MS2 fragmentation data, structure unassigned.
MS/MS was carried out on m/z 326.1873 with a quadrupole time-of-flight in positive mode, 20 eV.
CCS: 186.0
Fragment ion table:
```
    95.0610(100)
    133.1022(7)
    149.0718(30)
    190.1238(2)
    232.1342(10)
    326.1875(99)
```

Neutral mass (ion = [M+H]+): 326.1873 - 1.0073 = 325.1800 Da.
27 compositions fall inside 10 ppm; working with C19H23N3O2 (+3.1 ppm; RDBE 10).
Main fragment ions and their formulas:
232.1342 C14H18NO2+, loss of C5H6N2
149.0718 C8H9N2O+, loss of C11H15NO
133.1022 C10H13+, loss of C9H11N3O2
95.0610 C5H7N2+, loss of C14H17NO2
Each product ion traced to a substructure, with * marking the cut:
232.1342 *C(=O)CCNC(=O)C(C)(C)c1ccc(C)cc1
149.0718 *CCC(=O)Nc1ccncc1
133.1022 *C(C)(C)c1ccc(C)cc1
95.0610 *Nc1ccncc1
It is 2-methyl-2-(4-methylphenyl)-N-{2-[(pyridin-4-yl)carbamoyl]ethyl}propanamide, C19H23N3O2; SMILES string Cc1ccc(C(C)(C)C(=O)NCCC(=O)Nc2ccncc2)cc1.
